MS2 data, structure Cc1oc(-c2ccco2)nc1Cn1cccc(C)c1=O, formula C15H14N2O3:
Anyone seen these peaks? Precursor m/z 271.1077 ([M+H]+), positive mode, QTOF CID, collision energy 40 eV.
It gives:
69.034 12 C4H5O+
94.029 100 C5H4NO+
95.013 4
110.060 4 C6H8NO+
162.055 63 C9H8NO2+
CCS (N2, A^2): 158.7
